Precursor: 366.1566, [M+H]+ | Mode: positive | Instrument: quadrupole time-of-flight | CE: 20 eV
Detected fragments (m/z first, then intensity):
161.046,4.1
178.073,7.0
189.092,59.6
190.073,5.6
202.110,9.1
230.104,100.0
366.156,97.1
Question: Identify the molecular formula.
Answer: C19H19N5O3
Question: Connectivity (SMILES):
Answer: Cc1ccnc2nc(C(=O)N3CCCC3c3ccc4c(c3)OCCO4)nn12
Question: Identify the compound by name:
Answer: 2-(2,3-dihydro-1,4-benzodioxin-6-yl)-1-{7-methyl-[1,2,4]triazolo[1,5-a]pyrimidine-2-carbonyl}pyrrolidine
